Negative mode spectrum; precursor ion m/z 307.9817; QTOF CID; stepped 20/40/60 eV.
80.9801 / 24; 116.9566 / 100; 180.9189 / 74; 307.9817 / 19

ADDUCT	[M-H]-
CANDIDATE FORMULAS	C8H8FN3O5S2 (+0.1 ppm), C10H12ClNO4S2 (-2.1 ppm), C13H5F2NO4S (-5.7 ppm), C7H7ClF3NO7 (+8.6 ppm); 66 CHNOPSFCl formulas within 10 ppm
FORMULA	C10H12ClNO4S2
SMILES	CC1CCN(S(=O)(=O)c2ccc(Cl)s2)C1C(=O)O
